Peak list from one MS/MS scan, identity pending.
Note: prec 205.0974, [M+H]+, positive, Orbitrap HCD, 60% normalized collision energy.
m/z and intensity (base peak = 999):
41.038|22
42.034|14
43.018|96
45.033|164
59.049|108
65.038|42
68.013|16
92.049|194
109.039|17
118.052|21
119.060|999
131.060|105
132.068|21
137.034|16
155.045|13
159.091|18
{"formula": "C11H12N2O2", "smiles": "CC(Cn1cnc2ccccc21)C(=O)O"}
